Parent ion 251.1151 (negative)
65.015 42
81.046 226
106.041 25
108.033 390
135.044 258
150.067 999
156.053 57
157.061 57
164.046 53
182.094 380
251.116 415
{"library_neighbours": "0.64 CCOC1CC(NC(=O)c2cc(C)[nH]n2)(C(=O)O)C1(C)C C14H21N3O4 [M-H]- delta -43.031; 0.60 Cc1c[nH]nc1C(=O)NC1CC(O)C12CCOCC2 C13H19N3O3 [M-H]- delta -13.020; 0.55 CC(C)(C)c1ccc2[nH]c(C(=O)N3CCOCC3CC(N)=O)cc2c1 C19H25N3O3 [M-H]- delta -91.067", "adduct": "[M-H]-", "neutral_mass": "252.1222", "candidate_formulas": "C11H16N4O3 (+0.5 ppm), C11H24O2S2 (+2.4 ppm), C8H17FN4O4 (-4.0 ppm), C10H20O7 (+5.8 ppm); 10 CHNOPSFCl formulas within 10 ppm", "formula": "C11H16N4O3", "fragments": "182.094 C8H12N3O2-; 164.046 C7H6N3O2-; 157.061 C6H9N2O3-; 156.053 C6H8N2O3-; 150.067 C7H8N3O-; 108.033 C5H4N2O-; 81.046 C4H5N2-; 65.015 C3HN2-", "smiles": "[nH]1nc(C)cc1C(=O)N1CC(=O)N(CCOC)C1", "instrument": "Bruker timsTOF Pro 2", "collision_energy": "20/40/60 eV combined", "ccs": "162.8"}
